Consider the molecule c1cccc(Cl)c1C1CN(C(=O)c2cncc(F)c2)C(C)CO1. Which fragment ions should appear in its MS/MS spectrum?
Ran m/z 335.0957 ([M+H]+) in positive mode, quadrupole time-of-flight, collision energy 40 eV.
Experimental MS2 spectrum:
74.0406 23
96.0248 45 C5H3FN+
98.0402 118 C5H5FN+
124.0197 86 C6H3FNO+
125.0158 82 C7H6Cl+
126.0352 999 C6H5FNO+
139.0312 161 C8H8Cl+
153.0374 22
182.0735 164 C10H13ClN+
192.0581 24
210.0684 158 C11H13ClNO+
335.0969 33 C17H17ClFN2O2+
CCS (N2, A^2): 169.7
